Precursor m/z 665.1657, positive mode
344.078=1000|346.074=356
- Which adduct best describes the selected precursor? [2M+Na]+
- Deduce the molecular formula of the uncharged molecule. C15H16ClN3O3
- Instrument: Bruker timsTOF Pro 2
- Collision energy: 40 eV
- Collision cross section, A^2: 235.5
